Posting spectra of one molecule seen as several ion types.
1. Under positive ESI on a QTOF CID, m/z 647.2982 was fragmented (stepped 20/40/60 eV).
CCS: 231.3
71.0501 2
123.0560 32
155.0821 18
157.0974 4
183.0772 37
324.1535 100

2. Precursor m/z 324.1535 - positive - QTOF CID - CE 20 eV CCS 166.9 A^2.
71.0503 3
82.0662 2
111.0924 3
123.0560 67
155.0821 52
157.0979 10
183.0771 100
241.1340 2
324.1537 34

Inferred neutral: 323.1455 from 647.2982 as [2M+H]+; 323.1462 from 324.1535 as [M+H]+
FORMULA	C13H20F3N3O3
FRAGMENTS	from the [M+H]+ precursor, 183.0771 C8H11N2O3+, 157.0979 C7H13N2O2+, 155.0821 C7H11N2O2+
SMILES	CC(C)C(NC(=O)N1CCC2OCC(=O)NC2C1)C(F)(F)F
